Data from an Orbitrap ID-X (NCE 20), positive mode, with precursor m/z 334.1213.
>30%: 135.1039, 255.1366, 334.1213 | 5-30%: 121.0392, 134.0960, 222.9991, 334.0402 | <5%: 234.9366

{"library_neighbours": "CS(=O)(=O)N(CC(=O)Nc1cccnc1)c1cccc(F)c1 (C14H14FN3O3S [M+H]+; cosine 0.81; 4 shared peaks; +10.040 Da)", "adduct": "[M+H]+", "candidate_formulas": "C19H15F4N (-0.1 ppm), C15H21ClFNO4 (-0.9 ppm), C16H19N3O3S (-2.1 ppm); 35 CHNOPSFCl formulas within 5 ppm", "formula": "C16H19N3O3S", "precursor_ion": "C16H20N3O3S+", "fragments": "255.1366 C15H17N3O+; 135.1039 C9H13N+; 121.0392 C6H5N2O+", "rdbe": "9", "smiles": "Cc1ccc(C)c(N(CC(=O)Nc2cccnc2)S(C)(=O)=O)c1", "name": "2-[2,5-dimethyl(methylsulfonyl)anilino]-N-(3-pyridinyl)acetamide"}
